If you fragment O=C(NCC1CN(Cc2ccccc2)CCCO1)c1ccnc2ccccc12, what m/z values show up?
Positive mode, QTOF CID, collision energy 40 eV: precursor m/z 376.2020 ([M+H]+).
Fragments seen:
229.0979:2[C13H13N2O2+] 211.0883:3[C13H11N2O+] 204.1394:7[C13H18NO+] 202.1232:3[C13H16NO+] 156.0451:7[C10H6NO+] 128.0501:4[C9H6N+] 112.0770:3[C6H10NO+] 91.0547:100[C7H7+]
CCS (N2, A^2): 189.9
